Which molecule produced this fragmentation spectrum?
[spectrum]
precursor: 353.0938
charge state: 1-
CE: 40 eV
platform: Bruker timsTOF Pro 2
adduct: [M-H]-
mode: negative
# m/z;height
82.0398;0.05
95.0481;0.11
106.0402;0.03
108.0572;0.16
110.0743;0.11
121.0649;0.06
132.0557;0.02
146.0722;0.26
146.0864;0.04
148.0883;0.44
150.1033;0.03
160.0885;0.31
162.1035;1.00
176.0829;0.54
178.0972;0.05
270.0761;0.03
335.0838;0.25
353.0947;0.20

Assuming [M-H]-, what neutral mass results? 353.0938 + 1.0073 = 354.1011 Da.
Taking C16H20Cl2N4O from the 114 candidates at 10 ppm (-1.0 ppm error, RDBE 8).
Major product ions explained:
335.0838 C16H17Cl2N4-, loss of water (H2O)
178.0972 C9H12N3O-, loss of C7H7Cl2N
176.0829 C9H10N3O-, loss of C7H9Cl2N
162.1035 C9H12N3-, loss of C7H7Cl2NO
160.0885 C9H10N3-, loss of C7H9Cl2NO
148.0883 C8H10N3-, loss of C8H9Cl2NO
146.0722 C8H8N3-, loss of C8H11Cl2NO
110.0743 C5H8N3-, loss of C11H11Cl2NO
108.0572 C5H6N3-, loss of C11H13Cl2NO
Explained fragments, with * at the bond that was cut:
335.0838 *C1CC(c2nnc(C)[nH]2)CC1CNCc1ccc(Cl)c(Cl)c1
178.0972 *CC1CC(c2nnc(C)[nH]2)CC1O
162.1035 *CC1CC(c2nnc(C)[nH]2)CC1*
160.0885 *CC1CC(c2nnc(C)[nH]2)CC1*
The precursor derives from (1R,2R)-2-({[(3,4-dichlorophenyl)methyl]amino}methyl)-4-(5-methyl-4H-1,2,4-triazol-3-yl)cyclopentan-1-ol (C16H20Cl2N4O), SMILES Cc1nnc(C2CC(O)C(CNCc3ccc(Cl)c(Cl)c3)C2)[nH]1.
